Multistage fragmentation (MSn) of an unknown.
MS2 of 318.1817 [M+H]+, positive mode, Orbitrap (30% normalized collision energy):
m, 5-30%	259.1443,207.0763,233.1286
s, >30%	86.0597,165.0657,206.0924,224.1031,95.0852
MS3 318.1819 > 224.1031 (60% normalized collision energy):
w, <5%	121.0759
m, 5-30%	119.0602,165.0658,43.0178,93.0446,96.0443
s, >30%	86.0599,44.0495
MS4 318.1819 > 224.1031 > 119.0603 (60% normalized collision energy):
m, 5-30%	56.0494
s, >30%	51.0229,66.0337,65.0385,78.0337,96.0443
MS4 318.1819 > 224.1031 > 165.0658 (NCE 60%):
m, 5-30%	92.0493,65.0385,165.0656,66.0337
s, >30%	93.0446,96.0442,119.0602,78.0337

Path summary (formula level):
C17H24N3O3+ -(C7H10)-> C10H14N3O3+ -(C3H7NO3)-> C7H7N2+
C17H24N3O3+ -(C7H10)-> C10H14N3O3+ -(C2H5NO)-> C8H9N2O2+
- Which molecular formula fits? C17H23N3O3
- Give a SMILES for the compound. CC(=O)N1CCN(c2cccc(C(=O)O)n2)CC12CCCCC2
